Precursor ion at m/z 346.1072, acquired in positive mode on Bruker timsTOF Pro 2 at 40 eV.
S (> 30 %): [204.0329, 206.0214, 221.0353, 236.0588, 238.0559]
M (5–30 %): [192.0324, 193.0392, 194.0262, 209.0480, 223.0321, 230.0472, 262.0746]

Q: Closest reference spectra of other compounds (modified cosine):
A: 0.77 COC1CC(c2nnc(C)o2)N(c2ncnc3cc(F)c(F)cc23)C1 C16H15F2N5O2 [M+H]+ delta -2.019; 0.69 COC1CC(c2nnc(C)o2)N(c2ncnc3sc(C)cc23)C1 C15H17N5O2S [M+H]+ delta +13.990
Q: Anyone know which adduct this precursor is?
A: [M+H]+
Q: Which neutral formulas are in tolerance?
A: C12H17FN5O4P (-0.9 ppm), C16H16ClN5O2 (+1.9 ppm), C15H20ClNO6 (+5.8 ppm), C11H22ClFN3O4P (-6.2 ppm), C12H20N5O3PS (-7.3 ppm); 79 CHNOPSFCl formulas within 10 ppm
Q: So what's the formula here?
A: C16H16ClN5O2
Q: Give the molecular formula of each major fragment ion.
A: 262.0746 C13H13ClN3O+, 236.0588 C11H11ClN3O+, 230.0472 C12H9ClN3+, 204.0329 C10H7ClN3+, 192.0324 C9H7ClN3+
Q: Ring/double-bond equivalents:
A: 11
Q: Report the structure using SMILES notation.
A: COC1CC(c2nnc(C)o2)N(c2ncnc3cc(Cl)ccc23)C1
